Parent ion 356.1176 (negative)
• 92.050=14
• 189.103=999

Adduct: [M-H]-
Formula: C19H20ClN3O2
Fragments: 189.103 C11H13N2O-
Smiles: Cc1c(Cl)cccc1NC(=O)N1CCCC1C(=O)Nc1ccccc1
Instrument: Bruker timsTOF Pro 2
Collision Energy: 20 eV
Ccs: 206.3
